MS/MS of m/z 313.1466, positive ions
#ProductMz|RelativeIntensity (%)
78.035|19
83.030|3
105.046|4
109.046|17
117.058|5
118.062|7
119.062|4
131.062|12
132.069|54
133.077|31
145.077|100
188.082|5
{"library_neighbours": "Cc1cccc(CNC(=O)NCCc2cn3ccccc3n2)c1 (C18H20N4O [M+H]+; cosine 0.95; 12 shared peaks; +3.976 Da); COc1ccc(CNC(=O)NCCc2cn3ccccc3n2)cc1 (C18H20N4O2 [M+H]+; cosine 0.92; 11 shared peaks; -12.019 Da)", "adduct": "[M+H]+", "candidate_formulas": "C17H17FN4O (+2.2 ppm), C10H25N4O3PS (+2.6 ppm), C15H22FN2O2P (-3.1 ppm), C12H23F2N2O3P (-6.8 ppm), C12H20N6O2S (+7.9 ppm); 35 CHNOPSFCl formulas within 10 ppm", "formula": "C17H17FN4O", "smiles": "N(CCc1cn2ccccc2n1)C(=O)NCc1ccc(F)cc1", "instrument": "Bruker timsTOF Pro 2", "collision_energy": "60 eV", "ccs": "173.1"}
